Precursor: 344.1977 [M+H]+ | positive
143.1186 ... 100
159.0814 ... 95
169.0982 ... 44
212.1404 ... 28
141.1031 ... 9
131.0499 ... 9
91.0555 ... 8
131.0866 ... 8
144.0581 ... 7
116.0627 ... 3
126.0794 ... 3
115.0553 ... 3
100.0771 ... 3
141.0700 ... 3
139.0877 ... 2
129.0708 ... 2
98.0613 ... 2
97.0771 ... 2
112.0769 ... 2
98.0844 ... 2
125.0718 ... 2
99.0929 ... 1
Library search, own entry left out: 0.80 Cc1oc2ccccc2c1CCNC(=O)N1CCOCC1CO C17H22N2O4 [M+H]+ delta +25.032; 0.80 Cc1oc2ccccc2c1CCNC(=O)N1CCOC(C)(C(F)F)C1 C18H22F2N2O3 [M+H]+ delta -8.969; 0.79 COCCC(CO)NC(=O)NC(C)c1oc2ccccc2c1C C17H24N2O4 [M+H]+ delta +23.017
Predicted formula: C19H25N3O3
Which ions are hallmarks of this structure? 100.0771 = methylene-morpholinium
Key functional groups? tertiary amine, urea, benzene ring, piperazine, morpholine, furan
Predicted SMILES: Cc1c(C(C)NC(=O)N2CCN3CCOCC3C2)oc2ccccc12
Instrument: Bruker timsTOF Pro 2
Which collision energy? 20/40/60 eV combined
Collision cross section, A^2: 175.8
